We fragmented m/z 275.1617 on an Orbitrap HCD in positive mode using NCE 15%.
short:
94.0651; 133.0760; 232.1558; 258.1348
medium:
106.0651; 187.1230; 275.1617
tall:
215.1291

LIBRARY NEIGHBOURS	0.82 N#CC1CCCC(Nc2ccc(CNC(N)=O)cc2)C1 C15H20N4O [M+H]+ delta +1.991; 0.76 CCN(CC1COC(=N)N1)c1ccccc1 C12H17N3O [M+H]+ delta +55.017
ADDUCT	[M+H]+
NEUTRAL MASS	274.1542
FORMULA	C13H18N6O
NEUTRAL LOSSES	CHNO (isocyanic acid) to 232.1558
GROUPS	urea, pyridine
SMILES	CC(C)(NC(N)=O)c1cn(CCc2cccnc2)nn1
